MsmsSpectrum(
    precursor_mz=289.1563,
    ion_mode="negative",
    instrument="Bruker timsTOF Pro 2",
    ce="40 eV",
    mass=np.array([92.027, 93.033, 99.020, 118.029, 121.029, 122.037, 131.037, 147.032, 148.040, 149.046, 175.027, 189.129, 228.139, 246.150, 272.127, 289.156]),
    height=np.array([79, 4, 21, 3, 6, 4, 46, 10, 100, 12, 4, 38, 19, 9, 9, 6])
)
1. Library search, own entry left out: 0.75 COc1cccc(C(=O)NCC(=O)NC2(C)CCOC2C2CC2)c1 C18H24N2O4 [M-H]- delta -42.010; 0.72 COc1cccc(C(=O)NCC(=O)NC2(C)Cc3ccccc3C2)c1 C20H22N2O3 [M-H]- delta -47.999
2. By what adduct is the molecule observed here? [M-H]-
3. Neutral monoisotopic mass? 290.1630
4. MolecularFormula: C16H22N2O3
5. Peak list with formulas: 246.150 C15H20NO2-; 228.139 C15H18NO-; 189.129 C13H17O-; 148.040 C8H6NO2-; 147.032 C8H5NO2-; 131.037 C8H5NO-; 99.020 C3H3N2O2-; 92.027 C6H4O-
6. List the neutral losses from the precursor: CHNO (isocyanic acid) to 246.150
7. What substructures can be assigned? amide, benzene ring
8. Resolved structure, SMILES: NC(=O)CNC(=O)c1cccc(OCC2CCCCC2)c1
9. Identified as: 2-{[3-(cyclohexylmethoxy)phenyl]formamido}acetamide
